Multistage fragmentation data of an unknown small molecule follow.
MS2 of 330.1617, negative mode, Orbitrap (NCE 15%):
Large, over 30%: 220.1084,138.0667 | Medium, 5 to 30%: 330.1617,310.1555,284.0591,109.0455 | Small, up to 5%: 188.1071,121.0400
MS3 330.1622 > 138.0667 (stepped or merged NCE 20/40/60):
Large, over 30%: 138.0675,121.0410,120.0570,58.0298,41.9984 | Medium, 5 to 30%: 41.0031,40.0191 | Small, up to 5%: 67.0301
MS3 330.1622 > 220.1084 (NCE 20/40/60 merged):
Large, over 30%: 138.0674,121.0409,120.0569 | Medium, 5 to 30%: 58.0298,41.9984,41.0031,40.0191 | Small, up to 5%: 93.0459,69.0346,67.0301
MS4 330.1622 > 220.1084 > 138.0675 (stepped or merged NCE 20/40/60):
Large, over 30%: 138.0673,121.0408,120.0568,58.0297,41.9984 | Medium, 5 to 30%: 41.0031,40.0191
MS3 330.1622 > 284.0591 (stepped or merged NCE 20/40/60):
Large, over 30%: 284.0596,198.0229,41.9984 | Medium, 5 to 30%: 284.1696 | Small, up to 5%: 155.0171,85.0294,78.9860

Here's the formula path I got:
C18H21FN3O2- -(C12H13FO)-> C6H8N3O-
C18H21FN3O2- -(C7H7F)-> C11H14N3O2- -(C5H6O)-> C6H8N3O-
C18H21FN3O2- -(FH13N)-> C18H8N2O2-
1. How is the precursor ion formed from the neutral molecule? [M-H]-
2. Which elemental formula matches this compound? C18H22FN3O2
3. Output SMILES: O=C(CCc1cnc[nH]1)N1CCC(O)(Cc2ccccc2F)CC1
